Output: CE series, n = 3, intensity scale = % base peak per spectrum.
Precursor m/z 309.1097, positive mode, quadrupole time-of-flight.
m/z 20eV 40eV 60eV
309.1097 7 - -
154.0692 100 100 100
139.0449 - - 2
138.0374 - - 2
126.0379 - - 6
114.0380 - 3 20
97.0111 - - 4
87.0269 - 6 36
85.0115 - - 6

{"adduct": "[M+H]+", "fragments": "154.0692 C8H12NS+; 114.0380 C5H8NS+", "formula": "C15H20N2OS2", "smiles": "Cc1nc(C(C)(C)NC(=O)CCc2ccsc2)sc1C", "name": "N-[2-(4,5-dimethyl-1,3-thiazol-2-yl)propan-2-yl]-3-(thiophen-3-yl)propanamide"}
